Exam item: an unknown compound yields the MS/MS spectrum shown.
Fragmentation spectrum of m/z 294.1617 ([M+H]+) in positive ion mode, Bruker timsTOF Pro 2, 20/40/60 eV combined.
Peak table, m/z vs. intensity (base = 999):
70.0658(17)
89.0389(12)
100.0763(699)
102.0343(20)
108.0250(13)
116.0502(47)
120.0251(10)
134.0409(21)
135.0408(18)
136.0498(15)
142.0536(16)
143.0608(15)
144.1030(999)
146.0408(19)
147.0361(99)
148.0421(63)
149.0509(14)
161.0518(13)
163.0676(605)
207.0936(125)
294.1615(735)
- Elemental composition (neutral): C15H20FN3O2
- Molecular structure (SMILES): CN(CC(O)CN1CCOCC1)c1ccc(C#N)cc1F
